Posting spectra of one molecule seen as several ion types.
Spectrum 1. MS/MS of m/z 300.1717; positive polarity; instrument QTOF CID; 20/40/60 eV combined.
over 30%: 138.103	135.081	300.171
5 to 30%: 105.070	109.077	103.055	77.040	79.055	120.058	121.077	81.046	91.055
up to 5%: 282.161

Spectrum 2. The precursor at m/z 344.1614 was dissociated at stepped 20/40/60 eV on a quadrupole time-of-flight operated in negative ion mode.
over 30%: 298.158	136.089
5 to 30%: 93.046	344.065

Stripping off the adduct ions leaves 299.1644 from 300.1717 as [M+H]+; 299.1632 from 344.1614 as [M+HCOO]-.
Identify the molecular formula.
C17H21N3O2
MS2 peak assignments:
from the [M+HCOO]- precursor, 298.158 C17H20N3O2-; 136.089 C7H10N3-; 93.046 C5H5N2-
Suggested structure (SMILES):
COc1cccc(C(C)C(=O)N2CCC(c3ccn[nH]3)C2)c1
